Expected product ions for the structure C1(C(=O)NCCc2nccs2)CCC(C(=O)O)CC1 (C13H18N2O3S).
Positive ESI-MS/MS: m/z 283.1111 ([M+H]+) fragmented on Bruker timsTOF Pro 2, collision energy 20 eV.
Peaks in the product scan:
strong (>30%): 112.022 [C5H6NS+] 283.112 [C13H19N2O3S+] 129.049 [C5H9N2S+]
medium (5-30%): 265.101 [C13H17N2O2S+] 172.097 [C8H14NO3+] 127.076 [C7H11O2+] 109.066 [C7H9O+]
weak (<5%): 81.071 [C6H9+] 100.022 [C4H6NS+]
